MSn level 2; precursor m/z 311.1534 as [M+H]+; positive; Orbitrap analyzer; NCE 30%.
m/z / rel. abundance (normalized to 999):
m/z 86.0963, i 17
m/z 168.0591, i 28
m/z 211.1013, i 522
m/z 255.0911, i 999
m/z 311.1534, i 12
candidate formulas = C13H24ClFN2O3 (+0.6 ppm), C14H22N4O2S (-0.7 ppm), C14H28ClO3P (-1.1 ppm), C14H19F5N2 (-2.3 ppm); 14 CHNOPSFCl formulas within 5 ppm
formula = C14H22N4O2S
fragments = 255.0911 C10H15N4O2S+, 211.1013 C9H15N4S+
neutral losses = C4H8 (butene) to 255.0911; C5H8O2 (a Boc group, as isobutene + CO2) to 211.1013
smiles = CSc1nccc(N2CCN(C(=O)OC(C)(C)C)CC2)n1
